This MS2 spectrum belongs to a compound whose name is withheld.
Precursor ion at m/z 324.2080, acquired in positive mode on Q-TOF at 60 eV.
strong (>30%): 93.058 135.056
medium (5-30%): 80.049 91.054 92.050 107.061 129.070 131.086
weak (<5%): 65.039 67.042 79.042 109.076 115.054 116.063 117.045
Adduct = [M+H]+
Neutral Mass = 323.1998
Precursor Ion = C20H26N3O+
Fragments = 135.056 C7H7N2O+; 131.086 C10H11+; 129.070 C10H9+; 107.061 C6H7N2+; 93.058 C6H7N+; 92.050 C6H6N+; 91.054 C7H7+; 80.049 C5H6N+
Diagnostic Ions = 91.054 = benzyl/tropylium
Formula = C20H25N3O
Rdbe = 10
Groups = urea, benzene ring, pyridine
Smiles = CC(C)c1ccc2c(c1)C(NC(=O)NCc1cccnc1)CCC2
